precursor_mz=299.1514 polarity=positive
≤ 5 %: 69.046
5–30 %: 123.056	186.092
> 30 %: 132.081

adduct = [M+H]+
formula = C16H18N4O2
name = 2-[3-(1H-pyrazol-1-yl)propanoyl]-1,2,3,4-tetrahydroisoquinoline-1-carboxamide
smiles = NC(=O)C1c2ccccc2CCN1C(=O)CCn1cccn1
instrument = Bruker timsTOF Pro 2
collision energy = 40 eV
